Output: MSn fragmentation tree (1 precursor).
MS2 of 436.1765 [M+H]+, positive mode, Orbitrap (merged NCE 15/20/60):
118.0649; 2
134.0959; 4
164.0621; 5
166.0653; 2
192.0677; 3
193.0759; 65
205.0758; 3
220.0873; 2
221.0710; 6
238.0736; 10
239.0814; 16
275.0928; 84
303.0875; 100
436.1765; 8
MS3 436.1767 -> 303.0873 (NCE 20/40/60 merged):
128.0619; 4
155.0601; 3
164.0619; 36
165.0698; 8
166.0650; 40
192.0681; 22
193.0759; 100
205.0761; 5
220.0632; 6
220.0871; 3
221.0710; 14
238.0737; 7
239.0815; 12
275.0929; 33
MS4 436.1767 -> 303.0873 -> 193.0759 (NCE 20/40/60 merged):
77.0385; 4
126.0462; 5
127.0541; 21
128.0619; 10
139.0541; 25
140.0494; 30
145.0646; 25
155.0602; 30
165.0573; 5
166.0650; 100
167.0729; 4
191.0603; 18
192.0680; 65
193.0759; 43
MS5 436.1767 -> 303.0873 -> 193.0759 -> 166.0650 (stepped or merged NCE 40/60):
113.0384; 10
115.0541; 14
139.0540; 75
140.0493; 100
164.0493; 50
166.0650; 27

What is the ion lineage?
C26H22N5O2+ -(C9H11N)-> C17H11N4O2+
Q: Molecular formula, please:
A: C26H21N5O2
Q: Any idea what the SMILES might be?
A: c1(-c2cccc3ccccc23)cc2c(=O)n(CC(=O)N3CCCc4ccccc43)ncn2n1
